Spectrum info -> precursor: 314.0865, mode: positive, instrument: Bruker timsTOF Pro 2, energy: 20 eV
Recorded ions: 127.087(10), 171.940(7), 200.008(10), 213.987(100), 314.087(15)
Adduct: [M+H]+
Neutral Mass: 313.0790
Formula: C13H20BrN3O
Fragments: 213.987 C8H9BrNO+; 171.940 C5H3BrNO+; 127.087 C6H11N2O+
Name: 1-[4-bromo-1-(propan-2-yl)-1H-pyrrole-2-carbonyl]piperidin-4-amine
Smiles: CC(C)n1cc(Br)cc1C(=O)N1CCC(N)CC1
